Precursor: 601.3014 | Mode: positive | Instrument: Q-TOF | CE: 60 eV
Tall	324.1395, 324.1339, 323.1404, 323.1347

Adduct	[2M+H]+
Formula	C17H20N2O3
